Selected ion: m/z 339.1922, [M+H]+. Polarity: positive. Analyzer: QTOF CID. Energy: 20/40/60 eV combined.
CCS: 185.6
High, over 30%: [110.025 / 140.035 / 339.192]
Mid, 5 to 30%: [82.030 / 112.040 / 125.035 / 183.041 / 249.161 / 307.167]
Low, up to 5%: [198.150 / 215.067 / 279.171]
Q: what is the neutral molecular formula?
C17H26N2O5
What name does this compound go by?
methyl 5-[({[(1-methylcycloheptyl)methyl]carbamoyl}methoxy)methyl]-1,3-oxazole-4-carboxylate
Candidate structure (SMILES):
COC(=O)c1ncoc1COCC(=O)NCC1(C)CCCCCC1
